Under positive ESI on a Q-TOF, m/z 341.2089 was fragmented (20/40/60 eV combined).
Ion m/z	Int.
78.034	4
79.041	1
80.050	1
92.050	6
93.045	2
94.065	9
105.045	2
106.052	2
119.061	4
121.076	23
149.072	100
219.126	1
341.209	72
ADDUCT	[M+H]+
FORMULA	C18H24N6O
GROUPS	amide; aniline nitrogen; pyridine
SMILES	Cc1ccc(N2CCCN(C(=O)c3cnccc3N(C)C)CC2)nn1
